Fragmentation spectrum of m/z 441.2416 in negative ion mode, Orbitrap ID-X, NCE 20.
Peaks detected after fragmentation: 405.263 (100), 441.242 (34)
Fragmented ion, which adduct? [M+Cl]-
What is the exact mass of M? 406.2719
Give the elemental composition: C24H38O5
Elemental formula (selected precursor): C24H38ClO5-
Q: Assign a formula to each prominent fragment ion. 405.263 C24H37O5-
Total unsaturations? 6
Structural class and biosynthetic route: Terpenoids / Steroids / Cholane steroids
Functional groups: carboxylic acid; ketone; alcohol; steroid-type tetracycle
What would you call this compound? 7 alpha,12alpha-Dihydroxy-3-ketocholanic acid
Structure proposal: CC(CCC(=O)O)C1CCC2C3C(O)CC4CC(=O)CCC4(C)C3CC(O)C12C
